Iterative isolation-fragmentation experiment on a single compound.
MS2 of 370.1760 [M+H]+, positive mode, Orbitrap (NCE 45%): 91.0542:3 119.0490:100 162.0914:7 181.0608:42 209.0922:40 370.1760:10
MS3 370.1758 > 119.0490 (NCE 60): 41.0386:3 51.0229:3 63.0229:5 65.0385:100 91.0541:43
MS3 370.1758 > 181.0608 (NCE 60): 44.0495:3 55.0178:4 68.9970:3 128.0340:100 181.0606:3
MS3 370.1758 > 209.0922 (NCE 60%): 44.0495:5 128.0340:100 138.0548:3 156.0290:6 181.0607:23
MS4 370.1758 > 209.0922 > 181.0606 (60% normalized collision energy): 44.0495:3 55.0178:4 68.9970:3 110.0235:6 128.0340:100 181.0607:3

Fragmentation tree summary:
C20H24N3O4+ -(C12H17N3O3)-> C8H7O+
C20H24N3O4+ -(C12H15NO)-> C8H9N2O3+
C20H24N3O4+ -(C10H11NO)-> C10H13N2O3+ -(C2H4)-> C8H9N2O3+
Anyone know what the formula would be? C20H23N3O4
Top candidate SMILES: CCOc1cn2c(cc1=O)C(=O)N(CCNC(=O)c1ccccc1C)CC2
